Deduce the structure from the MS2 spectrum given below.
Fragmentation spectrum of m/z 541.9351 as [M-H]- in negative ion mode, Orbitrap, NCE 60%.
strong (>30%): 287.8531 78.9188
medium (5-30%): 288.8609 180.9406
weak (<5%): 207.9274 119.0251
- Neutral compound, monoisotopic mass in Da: 542.9429
- What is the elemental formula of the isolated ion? C22H14Br2N3O4-
- Label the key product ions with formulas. 288.8609 C7H3Br2N2O-; 207.9274 C7HBrN2O-; 78.9188 Br-
- Fragment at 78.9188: Br-
- Identify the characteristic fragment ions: 78.9188 = bromide
- Proposed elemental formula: C22H15Br2N3O4
- How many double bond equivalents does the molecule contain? 16
- Compound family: Benzenoids > Benzene and substituted derivatives > Diphenylethers
- Structure, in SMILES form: N(Cc1ccc(Oc2ccccc2)cc1)C(=O)c1nc(-c2cc(Br)c(O)c(Br)c2)no1
